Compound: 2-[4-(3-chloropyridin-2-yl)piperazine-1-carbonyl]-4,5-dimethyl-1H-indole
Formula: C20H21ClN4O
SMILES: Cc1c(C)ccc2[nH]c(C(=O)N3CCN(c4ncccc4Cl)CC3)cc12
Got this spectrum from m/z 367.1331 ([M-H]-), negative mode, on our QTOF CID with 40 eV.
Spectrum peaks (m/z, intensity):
<peaks>
- 91.030[11%] = C5H3N2-
- 127.007[25%] = C5H4ClN2-
- 144.082[100%] = C10H10N-
- 213.103[22%] = C13H13N2O-
</peaks>
Ion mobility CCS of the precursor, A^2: 198.0
